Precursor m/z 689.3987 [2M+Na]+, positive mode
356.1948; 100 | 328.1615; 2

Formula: C18H27N3O3
Instrument: Bruker timsTOF Pro 2
Collision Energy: 20/40/60 eV combined
Ccs: 253.1
